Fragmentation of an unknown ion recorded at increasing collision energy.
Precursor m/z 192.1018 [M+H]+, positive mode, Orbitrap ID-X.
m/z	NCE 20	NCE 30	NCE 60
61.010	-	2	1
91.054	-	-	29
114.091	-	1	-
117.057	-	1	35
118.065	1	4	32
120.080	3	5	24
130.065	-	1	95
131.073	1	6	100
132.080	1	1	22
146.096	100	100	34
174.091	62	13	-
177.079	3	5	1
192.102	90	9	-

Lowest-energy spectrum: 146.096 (C10H12N+) on top. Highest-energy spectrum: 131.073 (C9H9N+) on top.
{"fragments": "174.091 C11H12NO+, 146.096 C10H12N+, 132.080 C9H10N+, 131.073 C9H9N+, 130.065 C9H8N+, 120.080 C8H10N+, 118.065 C8H8N+, 117.057 C8H7N+", "formula": "C11H13NO2", "smiles": "CN1CC(C(=O)O)Cc2ccccc21"}
